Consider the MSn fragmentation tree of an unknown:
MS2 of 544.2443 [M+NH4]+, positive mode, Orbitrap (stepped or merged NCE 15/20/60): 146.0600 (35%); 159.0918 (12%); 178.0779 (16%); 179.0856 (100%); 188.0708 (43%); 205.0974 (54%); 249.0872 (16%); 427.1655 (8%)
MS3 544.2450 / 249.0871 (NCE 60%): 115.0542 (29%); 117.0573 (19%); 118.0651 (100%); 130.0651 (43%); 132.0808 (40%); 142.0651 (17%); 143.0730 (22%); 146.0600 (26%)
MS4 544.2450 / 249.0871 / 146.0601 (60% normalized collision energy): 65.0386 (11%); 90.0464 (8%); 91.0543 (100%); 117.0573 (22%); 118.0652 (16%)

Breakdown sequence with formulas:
C31H34N3O6+, minus C19H21NO2 gives C12H13N2O4+, minus C3H5NO3 gives C9H8NO+
{"formula": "C31H30N2O6", "class": "Fluorenes", "smiles": "CC(C)(C)OC(=O)n1cc(CC(NC(=O)OCC2c3ccccc3-c3ccccc32)C(=O)O)c2ccccc21", "name": "Fmoc-D-Trp(Boc)-OH"}
